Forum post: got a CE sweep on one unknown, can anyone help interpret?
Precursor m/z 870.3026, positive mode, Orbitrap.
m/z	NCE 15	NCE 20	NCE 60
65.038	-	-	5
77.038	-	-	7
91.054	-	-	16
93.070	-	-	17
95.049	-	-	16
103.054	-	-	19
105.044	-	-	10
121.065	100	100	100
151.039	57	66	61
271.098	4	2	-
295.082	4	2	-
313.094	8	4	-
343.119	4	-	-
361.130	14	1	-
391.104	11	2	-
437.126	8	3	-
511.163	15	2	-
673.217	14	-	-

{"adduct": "[M+NH4]+", "formula": "C39H48O21", "smiles": "COC(=O)C1=COC(OC2OC(CO)C(O)C(O)C2O)C(=CCOC(=O)c2ccc(OC3OC(CO)C(O)C(O)C3O)c(OC)c2)C1CC(=O)OCCc1ccc(O)cc1"}
